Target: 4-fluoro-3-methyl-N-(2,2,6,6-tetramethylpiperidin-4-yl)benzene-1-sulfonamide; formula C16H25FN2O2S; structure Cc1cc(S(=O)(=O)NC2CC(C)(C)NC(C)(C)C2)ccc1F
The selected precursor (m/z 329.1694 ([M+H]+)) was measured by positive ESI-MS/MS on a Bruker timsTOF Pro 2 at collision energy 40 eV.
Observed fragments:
peak 81.070 / 12; peak 82.065 / 3; peak 83.030 / 3; peak 83.073 / 19; peak 84.080 / 7; peak 95.086 / 3; peak 109.045 / 100; peak 123.117 / 16; peak 137.052 / 17; peak 140.144 / 7; peak 157.012 / 4; peak 173.007 / 79; peak 175.004 / 4; peak 256.081 / 26
Collision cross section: 177.6
